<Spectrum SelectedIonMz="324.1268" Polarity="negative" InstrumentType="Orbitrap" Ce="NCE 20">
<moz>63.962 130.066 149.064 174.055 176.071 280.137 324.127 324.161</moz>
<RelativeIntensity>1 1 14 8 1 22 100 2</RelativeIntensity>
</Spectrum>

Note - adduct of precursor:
[M-H]-
Identify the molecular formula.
C16H23NO4S
Q: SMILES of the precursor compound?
CC(C)(C)CCS(=O)(=O)Nc1ccc(C2CC2C(=O)O)cc1
